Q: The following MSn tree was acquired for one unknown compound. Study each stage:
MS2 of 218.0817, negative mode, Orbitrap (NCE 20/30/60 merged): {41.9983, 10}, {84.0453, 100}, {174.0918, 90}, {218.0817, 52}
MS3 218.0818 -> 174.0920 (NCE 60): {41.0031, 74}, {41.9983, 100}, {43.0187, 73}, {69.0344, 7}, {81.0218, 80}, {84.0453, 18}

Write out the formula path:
C12H12NO3- -(CO2)-> C11H12NO-
Q: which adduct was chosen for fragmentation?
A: [M-H]-
Q: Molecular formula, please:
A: C12H13NO3
Q: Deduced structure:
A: O=C(O)c1cccc(CN2CCCC2=O)c1
